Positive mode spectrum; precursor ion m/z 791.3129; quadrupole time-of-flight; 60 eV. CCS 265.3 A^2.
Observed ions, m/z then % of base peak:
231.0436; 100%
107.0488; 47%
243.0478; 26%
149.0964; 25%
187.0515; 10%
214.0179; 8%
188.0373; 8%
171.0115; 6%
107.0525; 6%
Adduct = [2M+H]+
Formula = C18H25N3O5S
Fragments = 231.0436 C8H11N2O4S+; 188.0373 C7H10NO3S+; 149.0964 C10H13O+; 107.0525 C4H11OS+; 107.0488 C7H7O+
Diagnostic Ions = 107.0488 = hydroxybenzyl
Groups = amide, sulfone, urea, benzene ring
Smiles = CC(C)Oc1ccc(CNC(=O)N2CC3(C2)C(C(N)=O)CCS3(=O)=O)cc1
